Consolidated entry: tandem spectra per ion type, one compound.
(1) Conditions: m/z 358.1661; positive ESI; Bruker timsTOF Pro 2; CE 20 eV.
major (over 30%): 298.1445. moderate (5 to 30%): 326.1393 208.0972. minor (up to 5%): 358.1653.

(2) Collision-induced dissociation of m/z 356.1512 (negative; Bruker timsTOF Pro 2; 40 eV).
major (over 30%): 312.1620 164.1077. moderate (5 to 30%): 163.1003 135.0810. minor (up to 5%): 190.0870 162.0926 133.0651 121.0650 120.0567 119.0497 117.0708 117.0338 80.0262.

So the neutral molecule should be 357.1588 from 358.1661 as [M+H]+; 357.1585 from 356.1512 as [M-H]-.
Q: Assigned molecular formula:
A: C20H23NO5
Q: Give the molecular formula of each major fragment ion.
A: from the [M+H]+ precursor, 326.1393 C19H20NO4+, 298.1445 C18H20NO3+, 208.0972 C11H14NO3+
Q: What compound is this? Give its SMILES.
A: COC(C(=O)N1CCC(Cc2occc2C(=O)O)CC1)c1ccccc1
